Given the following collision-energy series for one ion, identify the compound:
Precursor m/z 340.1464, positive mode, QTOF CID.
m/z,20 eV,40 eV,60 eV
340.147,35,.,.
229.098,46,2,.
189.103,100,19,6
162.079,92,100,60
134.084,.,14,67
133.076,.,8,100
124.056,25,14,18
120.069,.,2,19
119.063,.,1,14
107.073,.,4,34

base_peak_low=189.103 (C11H13N2O+); base_peak_high=133.076 (C8H9N2+)
Adduct: [M+H]+
Fragments: 229.098 C13H13N2O2+, 189.103 C11H13N2O+, 134.084 C8H10N2+, 133.076 C8H9N2+, 124.056 C7H7FN+, 107.073 C7H9N+
Formula: C19H18FN3O2
Smiles: O=C1CCc2cc(NC3CCN(c4ccccc4F)C3=O)ccc2N1
